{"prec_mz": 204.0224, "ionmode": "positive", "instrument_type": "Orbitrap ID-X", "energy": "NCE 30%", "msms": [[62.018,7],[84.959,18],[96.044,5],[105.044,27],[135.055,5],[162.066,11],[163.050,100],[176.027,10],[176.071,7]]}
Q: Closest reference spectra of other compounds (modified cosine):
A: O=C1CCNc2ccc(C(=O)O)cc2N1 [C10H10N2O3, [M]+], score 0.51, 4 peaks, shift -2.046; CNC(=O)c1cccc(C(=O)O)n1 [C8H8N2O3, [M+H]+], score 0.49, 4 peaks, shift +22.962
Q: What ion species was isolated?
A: [M+H-H2O]+
Q: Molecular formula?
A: C9H7N3O2S
Q: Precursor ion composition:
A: C9H6N3OS+
Q: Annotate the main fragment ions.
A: 176.027 C8H6N3S+
Q: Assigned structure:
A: n1c(C(=O)O)csc1Nc1ccccn1
